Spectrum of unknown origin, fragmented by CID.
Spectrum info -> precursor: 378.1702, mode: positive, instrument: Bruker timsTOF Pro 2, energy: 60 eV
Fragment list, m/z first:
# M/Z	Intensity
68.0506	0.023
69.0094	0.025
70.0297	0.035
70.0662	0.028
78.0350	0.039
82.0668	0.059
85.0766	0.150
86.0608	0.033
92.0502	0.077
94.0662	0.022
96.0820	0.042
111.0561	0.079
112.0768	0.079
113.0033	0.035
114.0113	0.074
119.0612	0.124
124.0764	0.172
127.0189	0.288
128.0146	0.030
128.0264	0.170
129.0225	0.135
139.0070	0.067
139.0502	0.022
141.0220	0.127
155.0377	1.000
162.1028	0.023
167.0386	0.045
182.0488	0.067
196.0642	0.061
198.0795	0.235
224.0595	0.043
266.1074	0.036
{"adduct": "[M+H]+", "neutral_mass": "377.1619", "formula": "C18H24ClN5O2", "rdbe": "9", "smiles": "CCCc1noc(CCCC(=O)N2CCN(c3ccncc3Cl)CC2)n1", "name": "1-[4-(3-chloropyridin-4-yl)piperazin-1-yl]-4-(3-propyl-1,2,4-oxadiazol-5-yl)butan-1-one"}
